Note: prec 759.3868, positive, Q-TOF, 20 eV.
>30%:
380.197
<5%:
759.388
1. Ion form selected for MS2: [2M+H]+
2. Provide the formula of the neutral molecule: C22H25N3O3
